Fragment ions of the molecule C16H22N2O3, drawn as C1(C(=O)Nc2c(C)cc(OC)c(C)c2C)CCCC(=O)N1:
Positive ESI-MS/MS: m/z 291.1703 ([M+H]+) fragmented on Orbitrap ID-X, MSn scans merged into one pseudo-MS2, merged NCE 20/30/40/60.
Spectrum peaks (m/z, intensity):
STRONG: 55.0178; 91.0541; 98.0599; 166.1226
MEDIUM: 70.0650; 93.0572; 119.0491; 119.0855; 134.0726; 134.0964; 135.1042; 136.0756; 151.0991; 291.1705
WEAK: 55.0542; 79.0542; 95.0490; 108.0807; 120.0806; 150.0913
